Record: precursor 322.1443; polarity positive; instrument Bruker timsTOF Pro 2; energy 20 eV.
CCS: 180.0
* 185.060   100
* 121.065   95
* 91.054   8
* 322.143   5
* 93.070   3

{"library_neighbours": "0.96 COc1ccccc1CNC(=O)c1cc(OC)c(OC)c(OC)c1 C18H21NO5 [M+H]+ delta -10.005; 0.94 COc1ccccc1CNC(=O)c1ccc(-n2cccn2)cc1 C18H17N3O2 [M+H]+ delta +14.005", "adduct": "[M+H]+", "candidate_formulas": "C20H19NO3 (+1.7 ppm), C12H23F4NO2S (-4.8 ppm), C13H24FN3OS2 (+7.9 ppm), C15H17F2N5O (-9.6 ppm); 38 CHNOPSFCl formulas within 10 ppm", "formula": "C20H19NO3", "smiles": "COc1ccc2cc(C(=O)NCc3ccccc3OC)ccc2c1"}
